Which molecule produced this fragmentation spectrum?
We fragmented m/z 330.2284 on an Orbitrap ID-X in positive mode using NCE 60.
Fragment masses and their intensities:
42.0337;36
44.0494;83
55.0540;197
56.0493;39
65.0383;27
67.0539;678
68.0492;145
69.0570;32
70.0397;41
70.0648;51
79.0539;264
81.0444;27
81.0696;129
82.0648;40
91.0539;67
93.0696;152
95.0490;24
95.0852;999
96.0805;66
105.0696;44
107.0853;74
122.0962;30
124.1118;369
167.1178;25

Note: [M+H]+ assumed; M = 330.2284 - 1.0073 = 329.2211 Da.
Tolerance 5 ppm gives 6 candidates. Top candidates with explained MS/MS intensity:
C18H35NS2 +0.1 ppm, 94%
C18H27N5O -1.3 ppm, 100%
C17H31NO5 +2.7 ppm, 94%
C15H28FN5O2 -4.8 ppm, 100%
Tie-break: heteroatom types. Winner C18H27N5O (-1.3 ppm, RDBE 8); runner-up C15H28FN5O2 needs more element kinds.
Subformula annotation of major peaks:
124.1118 C8H14N+, loss of C10H14N4O
95.0852 C7H11+, loss of C11H17N5O
79.0539 C6H7+, loss of C12H21N5O
67.0539 C5H7+, loss of C13H21N5O
55.0540 C4H7+, loss of C14H21N5O
All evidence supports C18H27N5O with the connectivity O=C(NC1CCCC12CC2)N1CC(Cn2cnnc2)C2(CCC2)C1.
